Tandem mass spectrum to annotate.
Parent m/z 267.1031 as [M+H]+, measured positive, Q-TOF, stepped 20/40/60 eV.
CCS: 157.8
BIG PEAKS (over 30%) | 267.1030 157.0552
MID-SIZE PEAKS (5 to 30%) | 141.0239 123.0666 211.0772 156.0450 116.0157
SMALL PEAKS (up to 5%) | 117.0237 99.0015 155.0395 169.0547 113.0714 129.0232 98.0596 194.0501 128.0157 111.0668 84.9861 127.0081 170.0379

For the [M+H]+ case the neutral comes to 267.1031 - 1.0073 = 266.0958 Da.
Mass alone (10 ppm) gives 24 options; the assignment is C10H14N6OS, error +3.2 ppm, RDBE 7.
Identify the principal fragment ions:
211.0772 C7H11N6S+, loss of C3H4O
157.0552 C5H9N4S+, loss of C5H6N2O
141.0239 C4H5N4S+, loss of C6H10N2O
123.0666 C5H7N4+, loss of C5H8N2OS
117.0237 C2H5N4S+, loss of C8H10N2O
99.0015 C3H3N2S+, loss of C7H12N4O
These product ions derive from CCc1nc(CSc2nnc(N)n2C2CC2)no1, molecular formula C10H14N6OS.
